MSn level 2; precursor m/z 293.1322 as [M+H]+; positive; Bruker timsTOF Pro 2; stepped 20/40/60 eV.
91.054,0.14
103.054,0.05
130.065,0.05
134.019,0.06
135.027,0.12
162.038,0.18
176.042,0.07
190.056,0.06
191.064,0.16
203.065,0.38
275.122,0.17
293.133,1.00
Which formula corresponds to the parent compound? C15H20N2O2S
Fragment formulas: 275.122 C15H19N2OS+; 203.065 C11H11N2S+; 162.038 C9H8NS+
Structure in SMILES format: CN(CC(C)(CO)CO)c1ncc(-c2ccccc2)s1
